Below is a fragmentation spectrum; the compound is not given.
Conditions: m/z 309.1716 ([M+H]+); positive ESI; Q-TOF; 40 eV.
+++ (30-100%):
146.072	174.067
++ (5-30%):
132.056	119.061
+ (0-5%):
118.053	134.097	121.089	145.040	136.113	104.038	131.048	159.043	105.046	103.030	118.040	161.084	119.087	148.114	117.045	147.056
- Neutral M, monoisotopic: 308.1637
- Give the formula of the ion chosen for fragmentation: C18H21N4O+
- Assigned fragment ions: 174.067 C9H8N3O+, 146.072 C8H8N3+, 145.040 C8H5N2O+, 134.097 C9H12N+, 132.056 C7H6N3+, 121.089 C8H11N+, 119.061 C7H7N2+, 118.053 C7H6N2+
- Which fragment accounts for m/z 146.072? C8H8N3+
- Which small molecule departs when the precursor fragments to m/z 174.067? C9H13N
- MolecularFormula: C18H20N4O
- Ring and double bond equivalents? 11
- Please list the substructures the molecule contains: amide, aniline nitrogen, nitrile, benzene ring, pyridine
- Deduced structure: Cc1cc(C)c(NC(=O)CN(C)c2ccc(C#N)nc2)c(C)c1
